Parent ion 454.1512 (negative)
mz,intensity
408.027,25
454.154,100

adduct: [M+Cl]-
neutral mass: 419.1821
candidate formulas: C12H31ClFN9S2 (+0.4 ppm), C22H24F3N3O2 (-0.6 ppm), C15H33NO10S (-1.7 ppm); 63 CHNOPSFCl formulas within 5 ppm
formula: C22H24F3N3O2
groups: amide, urea, benzene ring, piperidine, trifluoromethyl
name: N-METHYL-3-[3-({[4-(TRIFLUOROMETHYL)PHENYL]METHYL}CARBAMOYL)PHENYL]PIPERIDINE-1-CARBOXAMIDE
smiles: CNC(=O)N1CCCC(c2cccc(C(=O)NCc3ccc(C(F)(F)F)cc3)c2)C1
instrument: Orbitrap ID-X
collision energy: 20% (normalized)
